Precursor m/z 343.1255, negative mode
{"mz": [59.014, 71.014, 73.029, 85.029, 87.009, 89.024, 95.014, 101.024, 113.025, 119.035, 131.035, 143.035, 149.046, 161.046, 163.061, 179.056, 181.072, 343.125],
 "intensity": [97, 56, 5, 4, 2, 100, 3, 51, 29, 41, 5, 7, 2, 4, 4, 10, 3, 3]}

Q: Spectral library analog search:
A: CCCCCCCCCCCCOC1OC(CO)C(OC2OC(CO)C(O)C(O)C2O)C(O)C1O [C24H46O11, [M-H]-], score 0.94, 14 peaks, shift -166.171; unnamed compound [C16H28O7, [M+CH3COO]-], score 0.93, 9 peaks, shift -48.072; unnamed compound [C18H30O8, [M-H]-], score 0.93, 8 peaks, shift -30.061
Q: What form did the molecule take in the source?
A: [M-H]-
Q: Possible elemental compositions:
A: C15H25N2O3PS (+1.2 ppm), C12H24O11 (+2.7 ppm), C25H16N2 (+4.1 ppm), C15H30Cl2O2S (-4.6 ppm); 36 CHNOPSFCl formulas within 5 ppm
Q: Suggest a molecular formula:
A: C12H24O11
Q: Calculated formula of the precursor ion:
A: C12H23O11-
Q: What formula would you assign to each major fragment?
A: 89.024 C3H5O3-, 71.014 C3H3O2-, 59.014 C2H3O2-
Q: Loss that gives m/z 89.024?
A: C9H18O8
Q: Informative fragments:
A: 113.025 = hexuronic-acid or hexose ring fragment; 59.014 = acetate or sugar cross-ring ion
Q: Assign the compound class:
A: Fatty Acyls / Fatty acyl glycosides
Q: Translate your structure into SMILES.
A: OCC(O)C(O)C(OC1OC(CO)C(O)C(O)C1O)C(O)CO
Q: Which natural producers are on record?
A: Helianthus annuus
Q: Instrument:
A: Orbitrap ID-X
Q: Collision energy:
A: NCE 30
